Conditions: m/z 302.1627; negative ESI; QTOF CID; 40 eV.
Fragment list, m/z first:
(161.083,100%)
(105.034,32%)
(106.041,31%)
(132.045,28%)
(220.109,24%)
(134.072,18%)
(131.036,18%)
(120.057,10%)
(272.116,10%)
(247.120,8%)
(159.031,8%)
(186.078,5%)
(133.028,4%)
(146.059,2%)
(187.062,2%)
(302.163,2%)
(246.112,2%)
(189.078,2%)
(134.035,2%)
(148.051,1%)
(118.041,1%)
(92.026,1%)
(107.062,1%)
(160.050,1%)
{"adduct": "[M-H]-", "fragments": "161.083 C8H9N4-, 134.072 C7H8N3-, 106.041 C5H4N3-", "formula": "C15H21N5O2", "rdbe": "8", "smiles": "C1(C)(C)CC(NC(=O)c2c[nH]nc2-c2cnn(CC)c2)CO1"}
